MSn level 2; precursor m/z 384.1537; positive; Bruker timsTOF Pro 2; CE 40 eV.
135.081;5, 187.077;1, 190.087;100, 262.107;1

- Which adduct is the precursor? [M+Na]+
- Neutral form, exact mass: 361.1638
- Molecular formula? C18H23N3O5
- Proposed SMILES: C1CC1NC(=O)NC(=O)C(C)OC(=O)c1ccc(N2CCOCC2)cc1
- Record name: 1-[(cyclopropylcarbamoyl)amino]-1-oxopropan-2-yl 4-(morpholin-4-yl)benzoate
